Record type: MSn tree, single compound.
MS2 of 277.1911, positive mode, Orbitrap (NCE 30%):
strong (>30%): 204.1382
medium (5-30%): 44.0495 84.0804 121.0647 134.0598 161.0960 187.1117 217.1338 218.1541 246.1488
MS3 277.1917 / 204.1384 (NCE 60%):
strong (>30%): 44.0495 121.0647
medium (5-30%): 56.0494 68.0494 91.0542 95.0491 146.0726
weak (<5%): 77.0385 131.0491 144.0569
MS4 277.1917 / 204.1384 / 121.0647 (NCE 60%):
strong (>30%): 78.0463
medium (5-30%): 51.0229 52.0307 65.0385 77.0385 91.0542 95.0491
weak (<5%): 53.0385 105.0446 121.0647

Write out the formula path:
C16H25N2O2+, minus C3H7NO gives C13H18NO+, minus C5H9N gives C8H9O+
adduct: [M+H]+
formula: C16H24N2O2
smiles: COc1ccc(C2C(CNC(C)=O)CCCN2C)cc1
